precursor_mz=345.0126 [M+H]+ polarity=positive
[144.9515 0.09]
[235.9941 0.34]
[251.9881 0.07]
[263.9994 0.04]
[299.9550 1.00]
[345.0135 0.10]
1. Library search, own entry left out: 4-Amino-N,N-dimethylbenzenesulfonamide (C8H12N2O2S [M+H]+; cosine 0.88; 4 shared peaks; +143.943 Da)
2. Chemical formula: C13H13ClN2O3S2
3. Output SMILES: CN(C)S(=O)(=O)c1ccc(NC(=O)c2cc(Cl)cs2)cc1
4. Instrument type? Bruker timsTOF Pro 2
5. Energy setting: 20 eV
6. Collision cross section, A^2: 182.5
